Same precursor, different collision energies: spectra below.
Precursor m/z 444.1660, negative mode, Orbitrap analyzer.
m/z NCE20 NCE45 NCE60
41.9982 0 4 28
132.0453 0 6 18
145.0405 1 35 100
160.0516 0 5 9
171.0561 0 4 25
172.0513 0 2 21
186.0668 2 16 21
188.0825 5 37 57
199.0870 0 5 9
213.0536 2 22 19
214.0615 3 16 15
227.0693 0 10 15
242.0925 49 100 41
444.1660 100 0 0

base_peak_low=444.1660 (C24H22N5O4-); base_peak_high=145.0405 (C8H5N2O-)
Adduct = [M-H]-
Fragments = 242.0925 C13H12N3O2-, 214.0615 C11H8N3O2-, 213.0536 C11H7N3O2-, 188.0825 C10H10N3O-, 186.0668 C10H8N3O-, 172.0513 C9H6N3O-, 171.0561 C10H7N2O-, 145.0405 C8H5N2O-
Formula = C24H23N5O4
Np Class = Alkaloids > Anthranilic acid alkaloids > Quinazoline alkaloids
Smiles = CC1NC2N(C1=O)c1ccccc1C2(O)CC1C(=O)NC(C)c2nc3ccccc3c(=O)n21
Name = Fumiquinazoline a
